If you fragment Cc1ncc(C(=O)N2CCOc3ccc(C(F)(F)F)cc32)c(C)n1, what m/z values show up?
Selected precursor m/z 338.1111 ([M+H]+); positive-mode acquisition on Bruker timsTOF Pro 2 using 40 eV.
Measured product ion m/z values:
{"mz": [135.0561, 94.0296, 107.0611, 318.1064, 137.0716, 212.0710, 298.0995, 80.0505, 257.0661, 268.1088, 277.0792], "I": [1.00, 0.21, 0.16, 0.10, 0.08, 0.05, 0.05, 0.05, 0.03, 0.02, 0.02], "ion": ["", "", "", "C16H14F2N3O2+", "", "", "C16H13FN3O2+", "", "", "C15H14N3O2+", ""]}
